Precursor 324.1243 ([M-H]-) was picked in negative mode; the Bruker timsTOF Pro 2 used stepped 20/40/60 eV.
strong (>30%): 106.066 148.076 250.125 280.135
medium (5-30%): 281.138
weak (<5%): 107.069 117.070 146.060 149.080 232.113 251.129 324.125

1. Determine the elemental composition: C19H19NO4
2. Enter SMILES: O=C(O)Cc1ccccc1NC(=O)CC1OCCc2ccccc21
3. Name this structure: 2-{2-[2-(3,4-dihydro-1H-2-benzopyran-1-yl)acetamido]phenyl}acetic acid
